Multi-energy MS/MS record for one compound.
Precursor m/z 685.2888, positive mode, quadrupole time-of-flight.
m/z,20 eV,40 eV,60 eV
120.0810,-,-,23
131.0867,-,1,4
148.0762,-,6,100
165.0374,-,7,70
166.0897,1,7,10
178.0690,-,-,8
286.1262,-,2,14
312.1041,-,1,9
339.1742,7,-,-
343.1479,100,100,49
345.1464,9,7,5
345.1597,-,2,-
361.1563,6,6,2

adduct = [2M+H]+
fragments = 286.1262 C17H20NOS+; 165.0374 C9H9OS+; 148.0762 C9H10NO+; 120.0810 C8H10N+
formula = C19H22N2O2S
smiles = CNC(=O)c1ccc(CN(C)C(=O)c2cc3c(s2)CCCC3)cc1
